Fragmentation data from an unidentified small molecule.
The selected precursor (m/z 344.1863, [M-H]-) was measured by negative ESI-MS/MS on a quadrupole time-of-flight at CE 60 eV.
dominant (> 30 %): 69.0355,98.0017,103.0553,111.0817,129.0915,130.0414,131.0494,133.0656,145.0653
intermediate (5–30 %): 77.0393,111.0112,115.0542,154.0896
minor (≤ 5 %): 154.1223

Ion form [M-H]-; neutral M computed as 344.1863 + 1.0073 = 345.1936.
The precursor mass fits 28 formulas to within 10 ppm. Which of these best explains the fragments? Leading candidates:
C20H27NO4 -1.3 ppm, 98%
C14H28N5O3P +1.7 ppm, 100%
C13H24FN7O3 +3.2 ppm, 100%
Coverage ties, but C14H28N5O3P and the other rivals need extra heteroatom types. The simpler C20H27NO4 is right (-1.3 ppm; RDBE 8).
Major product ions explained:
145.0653 C10H9O-, loss of C10H17NO3
133.0656 C9H9O-, loss of C11H17NO3
131.0494 C9H7O-, loss of C11H19NO3
130.0414 C9H6O-, loss of C11H20NO3
129.0915 C7H13O2-, loss of C13H13NO2
111.0817 C7H11O-, loss of C13H15NO3
103.0553 C8H7-, loss of C12H19NO4
Fragment-to-structure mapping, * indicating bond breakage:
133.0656 *OC1(*)CCc2ccccc21
131.0494 *OC1(*)CCc2ccccc21
130.0414 *OC1(*)CCc2ccccc21
129.0915 *C(CC(=O)O)CC(C)C
Record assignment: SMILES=CC(C)CC(CC(=O)O)C(=O)N1CCOC2(CCc3ccccc32)C1; formula=C20H27NO4
